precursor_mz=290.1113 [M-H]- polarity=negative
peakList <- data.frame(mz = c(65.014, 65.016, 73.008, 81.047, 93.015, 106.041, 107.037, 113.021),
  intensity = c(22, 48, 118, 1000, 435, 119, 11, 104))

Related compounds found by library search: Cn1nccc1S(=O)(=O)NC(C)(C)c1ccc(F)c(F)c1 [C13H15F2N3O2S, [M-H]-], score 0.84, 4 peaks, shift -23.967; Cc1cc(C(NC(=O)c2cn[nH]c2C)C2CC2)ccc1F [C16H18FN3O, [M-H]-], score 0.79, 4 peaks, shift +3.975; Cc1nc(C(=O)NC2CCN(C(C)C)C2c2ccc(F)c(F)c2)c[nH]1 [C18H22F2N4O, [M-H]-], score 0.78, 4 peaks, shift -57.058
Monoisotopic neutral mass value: 291.1183
Candidate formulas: C15H15F2N3O (+0.9 ppm), C13H20F2NO2P (-4.8 ppm), C18H14FN3 (+4.8 ppm), C8H20F2N3O4P (+9.0 ppm); 25 CHNOPSFCl formulas within 10 ppm
Formula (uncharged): C15H15F2N3O
What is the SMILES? C1CC1C(NC(=O)c1cn[nH]c1C)c1cc(F)ccc1F
Instrument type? Bruker timsTOF Pro 2
CE: 60 eV
Collision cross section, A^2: 173.5
